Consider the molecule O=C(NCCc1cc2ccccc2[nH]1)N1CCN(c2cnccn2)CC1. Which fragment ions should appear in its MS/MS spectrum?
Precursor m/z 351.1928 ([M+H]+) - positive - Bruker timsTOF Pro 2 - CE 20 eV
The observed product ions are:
187.087 999 C11H11N2O+
165.114 607 C8H13N4+
144.082 509 C10H10N+
351.193 153 C19H23N6O+
208.120 37 C9H14N5O+
191.093 25 C9H11N4O+
122.072 22 C6H8N3+
CCS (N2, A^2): 181.2
